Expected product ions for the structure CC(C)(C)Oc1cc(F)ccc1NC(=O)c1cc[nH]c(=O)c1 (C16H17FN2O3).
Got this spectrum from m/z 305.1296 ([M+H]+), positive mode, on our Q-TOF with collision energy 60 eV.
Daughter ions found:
67.0423 = 13% = C4H5N+
76.0176 = 26% = C5H2N+
77.0270 = 36%
78.0347 = 29%
94.0222 = 21% = C6H3F+
95.0358 = 100% = C5H5NO+
98.0404 = 9% = C5H5FN+
111.0225 = 17%
126.0328 = 16%
127.0439 = 30% = C6H6FNO+
150.0321 = 15%
162.0350 = 11%
165.0461 = 10%
171.1146 = 2%
184.0447 = 14% = C11H5FN2+
213.0430 = 27%
213.0475 = 14% = C12H6FN2O+
214.0420 = 9%
214.0512 = 24% = C12H8NO3+
CCS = 200.4
